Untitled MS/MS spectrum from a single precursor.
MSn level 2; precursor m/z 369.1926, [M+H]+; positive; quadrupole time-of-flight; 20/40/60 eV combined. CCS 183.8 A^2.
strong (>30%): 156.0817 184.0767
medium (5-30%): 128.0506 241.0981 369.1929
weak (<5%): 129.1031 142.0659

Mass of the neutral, [M+H]+ basis: 369.1926 - 1.0073 = 368.1853 Da
Accurate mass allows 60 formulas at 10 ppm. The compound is C20H24N4O3 (+1.3 ppm, 11 rings plus double bonds).
Candidate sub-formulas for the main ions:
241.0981 C14H13N2O2+, loss of C6H12N2O
184.0767 C12H10NO+, loss of C8H15N3O2
156.0817 C11H10N+, loss of C9H15N3O3
128.0506 C9H6N+, loss of C11H19N3O3
Everything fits N-methyl-1-{2-[3-(quinolin-2-yl)propanamido]acetyl}pyrrolidine-2-carboxamide, C20H24N4O3, SMILES CNC(=O)C1CCCN1C(=O)CNC(=O)CCc1ccc2ccccc2n1.
